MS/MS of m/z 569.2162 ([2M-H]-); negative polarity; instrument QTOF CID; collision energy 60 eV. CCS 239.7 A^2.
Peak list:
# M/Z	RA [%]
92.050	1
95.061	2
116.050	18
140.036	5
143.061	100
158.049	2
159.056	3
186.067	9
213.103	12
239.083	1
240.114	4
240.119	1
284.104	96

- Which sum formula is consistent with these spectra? C15H15N3O3
- Can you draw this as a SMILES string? O=C(NC1CC(C(=O)O)C1)c1cnn(-c2ccccc2)c1
